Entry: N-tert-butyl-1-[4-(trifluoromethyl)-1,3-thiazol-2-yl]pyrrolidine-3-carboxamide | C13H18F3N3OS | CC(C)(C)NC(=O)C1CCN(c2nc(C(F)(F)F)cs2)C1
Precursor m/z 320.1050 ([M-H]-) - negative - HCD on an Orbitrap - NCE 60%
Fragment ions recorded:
41.9981 107 CNO-
84.0449 85 C4H6NO-
140.1073 999
165.9809 404
